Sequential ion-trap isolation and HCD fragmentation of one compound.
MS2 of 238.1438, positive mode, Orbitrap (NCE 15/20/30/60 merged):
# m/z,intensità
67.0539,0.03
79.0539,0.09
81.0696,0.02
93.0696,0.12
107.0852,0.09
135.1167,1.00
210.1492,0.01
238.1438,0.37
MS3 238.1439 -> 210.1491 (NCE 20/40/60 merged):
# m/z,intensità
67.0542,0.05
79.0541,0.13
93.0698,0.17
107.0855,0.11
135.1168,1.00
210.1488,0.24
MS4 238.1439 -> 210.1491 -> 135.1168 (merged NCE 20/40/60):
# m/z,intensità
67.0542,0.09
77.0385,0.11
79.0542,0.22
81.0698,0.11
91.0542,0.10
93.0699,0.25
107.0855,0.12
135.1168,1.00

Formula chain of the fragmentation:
C13H20NO3+ -(CO)-> C12H20NO2+ -(C2H5NO2)-> C10H15+
Adduct: [M+H]+
Proposed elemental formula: C13H19NO3
Elucidated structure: C1C2CC3CC(C2)CC1(C(=O)NCC(=O)O)C3
